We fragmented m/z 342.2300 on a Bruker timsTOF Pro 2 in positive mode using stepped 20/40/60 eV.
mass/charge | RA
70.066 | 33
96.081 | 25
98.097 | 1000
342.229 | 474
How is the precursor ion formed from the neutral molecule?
[M+H]+
Based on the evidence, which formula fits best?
C19H27N5O
Fragment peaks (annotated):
98.097 C6H12N+; 70.066 C4H8N+
Functional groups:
amide, tertiary amine, benzene ring, piperidine
Output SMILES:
CC(C)CN(C(=O)c1cn(-c2ccccc2)nn1)C1CCN(C)CC1
Name:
N-(1-methylpiperidin-4-yl)-N-(2-methylpropyl)-1-phenyl-1H-1,2,3-triazole-4-carboxamide
